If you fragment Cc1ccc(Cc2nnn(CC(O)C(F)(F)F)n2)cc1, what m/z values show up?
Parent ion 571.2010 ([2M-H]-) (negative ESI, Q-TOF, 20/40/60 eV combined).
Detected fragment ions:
215.094 611 C11H11N4O-
173.084 999
145.077 59
130.066 223
Ion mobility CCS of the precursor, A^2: 220.9
